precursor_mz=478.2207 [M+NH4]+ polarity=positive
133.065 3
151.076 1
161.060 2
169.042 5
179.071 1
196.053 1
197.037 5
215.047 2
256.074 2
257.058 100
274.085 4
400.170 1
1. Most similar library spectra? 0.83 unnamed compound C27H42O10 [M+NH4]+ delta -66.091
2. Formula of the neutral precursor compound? C22H33ClO8
3. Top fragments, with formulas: 257.058 C12H14ClO4+, 197.037 C10H10ClO2+, 169.042 C9H10ClO+
4. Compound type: Lipids and lipid-like molecules > Prenol lipids > Monoterpenoids
5. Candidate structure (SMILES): CC(=O)OC1CC2C(COC(=O)CC(C)C)=COC(OC(=O)CC(C)C)C2C1(O)CCl
6. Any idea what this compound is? Chlorovaltrate K
7. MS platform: Orbitrap ID-X
8. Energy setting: 20% (normalized)
